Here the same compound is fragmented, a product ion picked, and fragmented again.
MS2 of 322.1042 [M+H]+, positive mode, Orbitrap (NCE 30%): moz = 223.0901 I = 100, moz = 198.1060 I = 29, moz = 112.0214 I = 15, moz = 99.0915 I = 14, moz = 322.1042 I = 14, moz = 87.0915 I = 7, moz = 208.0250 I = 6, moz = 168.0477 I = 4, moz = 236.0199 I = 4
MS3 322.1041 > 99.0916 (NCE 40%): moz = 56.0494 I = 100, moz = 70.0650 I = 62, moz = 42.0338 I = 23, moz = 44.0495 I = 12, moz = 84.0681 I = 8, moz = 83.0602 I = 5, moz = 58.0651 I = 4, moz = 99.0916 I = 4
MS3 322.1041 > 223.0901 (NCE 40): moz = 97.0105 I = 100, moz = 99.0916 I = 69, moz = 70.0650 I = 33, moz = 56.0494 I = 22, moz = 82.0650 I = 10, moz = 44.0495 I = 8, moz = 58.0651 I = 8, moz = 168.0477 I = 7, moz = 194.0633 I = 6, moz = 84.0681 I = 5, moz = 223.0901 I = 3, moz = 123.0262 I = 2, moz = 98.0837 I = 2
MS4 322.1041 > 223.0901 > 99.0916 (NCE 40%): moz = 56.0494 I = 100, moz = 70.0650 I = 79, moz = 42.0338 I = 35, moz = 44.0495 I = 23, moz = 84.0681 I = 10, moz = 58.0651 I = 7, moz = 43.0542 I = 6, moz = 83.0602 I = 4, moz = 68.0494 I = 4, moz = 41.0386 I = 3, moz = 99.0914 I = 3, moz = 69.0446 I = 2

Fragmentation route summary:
C15H20N3OS2+ -(C10H9NOS2)-> C5H11N2+
C15H20N3OS2+ -(C4H5NS)-> C11H15N2OS+ -(C6H4OS)-> C5H11N2+
Formula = C15H19N3OS2
Smiles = C1CN(Cc2nc(C)cs2)CCN1C(=O)Cc1cccs1
